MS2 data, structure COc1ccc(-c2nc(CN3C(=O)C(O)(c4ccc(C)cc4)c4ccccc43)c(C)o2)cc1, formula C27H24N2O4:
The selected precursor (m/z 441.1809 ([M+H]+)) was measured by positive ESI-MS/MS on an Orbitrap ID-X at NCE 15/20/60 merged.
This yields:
strong (>30%): 134.0596 202.0862 423.1697
medium (5-30%): 135.0436 222.0912 395.1753
weak (<5%): 288.0467
